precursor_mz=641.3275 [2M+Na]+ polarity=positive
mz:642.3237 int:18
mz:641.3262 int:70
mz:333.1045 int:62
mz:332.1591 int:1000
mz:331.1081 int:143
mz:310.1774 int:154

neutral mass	309.1689
formula	C15H23N3O4
rdbe	6
instrument	Bruker timsTOF Pro 2
collision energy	20 eV
ccs	259.3
